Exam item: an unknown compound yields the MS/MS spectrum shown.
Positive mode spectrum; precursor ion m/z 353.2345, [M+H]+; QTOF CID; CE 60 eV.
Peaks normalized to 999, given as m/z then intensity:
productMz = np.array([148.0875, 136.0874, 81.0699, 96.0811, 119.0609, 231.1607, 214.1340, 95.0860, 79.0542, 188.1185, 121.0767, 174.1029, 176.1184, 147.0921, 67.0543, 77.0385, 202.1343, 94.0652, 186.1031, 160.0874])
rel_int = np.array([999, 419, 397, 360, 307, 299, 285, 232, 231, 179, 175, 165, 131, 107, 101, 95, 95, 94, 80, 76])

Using [M+H]+, the arithmetic 353.2345 - 1.0073 gives 352.2272 Da for M.
25 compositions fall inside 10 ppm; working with C21H28N4O (+2.6 ppm; RDBE 10).
Peak-by-peak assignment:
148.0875 C8H10N3+, loss of C13H19NO
136.0874 C7H10N3+, loss of C14H19NO
119.0609 C7H7N2+, loss of C14H22N2O
96.0811 C6H10N+, loss of C15H19N3O
81.0699 C6H9+, loss of C15H20N4O
Observed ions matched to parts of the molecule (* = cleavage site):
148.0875 *CN(*)c1ccnc(C2CC2)n1
136.0874 *N(*)c1ccnc(C2CC2)n1
119.0609 *c1ccnc(C2CC2)n1
81.0699 *C1CCC2CC12
Correct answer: O=C(CC1CCC2CC12)N1CC2CC(C1)N(c1ccnc(C3CC3)n1)C2 with formula C21H28N4O
